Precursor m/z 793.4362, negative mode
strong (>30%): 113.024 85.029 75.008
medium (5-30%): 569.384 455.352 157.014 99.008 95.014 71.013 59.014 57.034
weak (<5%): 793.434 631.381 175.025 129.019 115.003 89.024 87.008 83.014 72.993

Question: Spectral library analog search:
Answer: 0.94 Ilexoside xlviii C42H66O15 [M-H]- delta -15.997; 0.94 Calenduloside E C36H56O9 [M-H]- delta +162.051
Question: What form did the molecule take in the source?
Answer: [M-H]-
Question: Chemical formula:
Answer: C42H66O14
Question: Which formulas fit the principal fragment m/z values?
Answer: 569.384 C35H53O6-; 455.352 C30H47O3-; 113.024 C5H5O3-; 95.014 C5H3O2-; 85.029 C4H5O2-; 75.008 C2H3O3-; 71.013 C3H3O2-; 59.014 C2H3O2-
Question: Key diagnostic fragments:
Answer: 113.024 = hexuronic-acid or hexose ring fragment, 59.014 = acetate or sugar cross-ring ion
Question: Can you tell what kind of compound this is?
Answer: Lipids and lipid-like molecules > Prenol lipids > Terpene glycosides
Question: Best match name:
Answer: Wedelin
Question: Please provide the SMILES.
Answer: OC1C(OC2CCC3(C)C(CCC4(C)C3CC=C3C5CC(C)(C)CCC5(C(=O)OC5OC(CO)C(O)C(O)C5O)CCC34C)C2(C)C)OC(C(=O)O)C(O)C1O
Question: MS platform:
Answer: Orbitrap ID-X
Question: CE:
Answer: NCE 20/45/60 merged
